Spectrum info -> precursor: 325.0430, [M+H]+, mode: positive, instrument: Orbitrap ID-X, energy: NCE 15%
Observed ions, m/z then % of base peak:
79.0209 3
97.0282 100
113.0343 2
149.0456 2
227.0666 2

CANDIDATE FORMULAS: C9H13N2O9P (-0.4 ppm), C18H10FO3P (+1.7 ppm), C15H8F4N2S (+4.0 ppm), C10H16Cl2F2O5 (+4.4 ppm); 56 CHNOPSFCl formulas within 5 ppm
FORMULA: C9H13N2O9P
GROUPS: alcohol, phosphate, pyrimidine
SMILES: O=c1ccn(C2OC(COP(=O)(O)O)C(O)C2O)c(=O)[nH]1
NAME: Uridine 5'-monophosphate
REPORTED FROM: Homo sapiens, Caenorhabditis elegans, Escherichia coli
